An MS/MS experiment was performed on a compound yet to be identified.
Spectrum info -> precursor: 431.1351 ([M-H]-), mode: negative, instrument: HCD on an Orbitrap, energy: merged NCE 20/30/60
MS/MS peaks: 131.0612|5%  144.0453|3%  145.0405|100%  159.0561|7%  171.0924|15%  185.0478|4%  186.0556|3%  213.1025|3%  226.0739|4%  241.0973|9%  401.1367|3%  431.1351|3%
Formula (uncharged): C23H20N4O5
Compound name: Tryptoquivaline G
Structure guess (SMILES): c1ccc2ncn(C3CC4(OC3=O)c3ccccc3N3C(=O)C(C)(C)N(O)C34)c(=O)c2c1
